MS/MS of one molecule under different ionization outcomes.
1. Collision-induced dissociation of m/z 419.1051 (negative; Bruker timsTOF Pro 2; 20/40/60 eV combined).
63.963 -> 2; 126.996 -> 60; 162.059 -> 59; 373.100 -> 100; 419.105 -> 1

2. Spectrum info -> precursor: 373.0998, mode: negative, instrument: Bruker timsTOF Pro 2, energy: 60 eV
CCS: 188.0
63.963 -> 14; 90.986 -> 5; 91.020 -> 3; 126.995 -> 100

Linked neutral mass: 374.1069 from 419.1051 as [M+HCOO]-; 374.1071 from 373.0998 as [M-H]-
Neutral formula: C16H23ClN2O4S. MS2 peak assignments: from the [M-H]- precursor, 126.995 C6H4ClO-; 90.986 C2H3O2S-; 63.963 O2S-. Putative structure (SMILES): c1cc(Cl)ccc1OC(C)CNC(=O)N1CCS(=O)(=O)CCC1C.
